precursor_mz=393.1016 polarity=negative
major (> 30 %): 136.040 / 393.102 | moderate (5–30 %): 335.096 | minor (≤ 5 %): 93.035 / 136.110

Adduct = [M-H]-
Formula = C22H19ClN2O3
Fragments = 136.040 C7H6NO2-
Smiles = NC(=O)c1ccc(OCC(=O)NC(c2ccccc2)c2ccc(Cl)cc2)cc1
Instrument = Bruker timsTOF Pro 2
Collision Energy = 20 eV
Ccs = 193.3
